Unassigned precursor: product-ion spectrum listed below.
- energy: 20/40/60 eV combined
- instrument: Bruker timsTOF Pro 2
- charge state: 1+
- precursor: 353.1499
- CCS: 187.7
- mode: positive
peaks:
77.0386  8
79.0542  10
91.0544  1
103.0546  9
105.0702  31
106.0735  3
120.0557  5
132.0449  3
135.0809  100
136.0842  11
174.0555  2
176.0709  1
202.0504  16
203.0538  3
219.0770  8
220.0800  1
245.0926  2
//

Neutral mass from [M+H]+: 353.1499 - 1.0073 = 352.1426 Da.
How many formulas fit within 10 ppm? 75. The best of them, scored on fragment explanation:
C20H20N2O4 +0.9 ppm, 90%
C14H21N6O3P +3.8 ppm, 92%
C13H17FN8O3 +5.3 ppm, 92%
Coverage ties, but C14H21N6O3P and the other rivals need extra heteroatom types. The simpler C20H20N2O4 is right (+0.9 ppm; RDBE 12).
Annotated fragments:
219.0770 C11H11N2O3+, loss of C9H10O
202.0504 C11H8NO3+, loss of C9H13NO
135.0809 C9H11O+, loss of C11H10N2O3
132.0449 C8H6NO+, loss of C12H15NO3
120.0557 C8H8O+, loss of C12H13N2O3
105.0702 C8H9+, loss of C12H12N2O4
103.0546 C8H7+, loss of C12H14N2O4
79.0542 C6H7+, loss of C14H14N2O4
77.0386 C6H5+, loss of C14H16N2O4; phenyl
Structural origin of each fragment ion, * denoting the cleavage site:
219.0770 *NC(=O)c1cccc(N2C(=O)CCC2=O)c1
202.0504 *C(=O)c1cccc(N2C(=O)CCC2=O)c1
135.0809 *C(C)c1ccccc1OC
105.0702 *c1ccccc1C(*)C
Confirmed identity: 3-(2,5-dioxopyrrolidin-1-yl)-N-[1-(2-methoxyphenyl)ethyl]benzamide, C20H20N2O4, COc1ccccc1C(C)NC(=O)c1cccc(N2C(=O)CCC2=O)c1
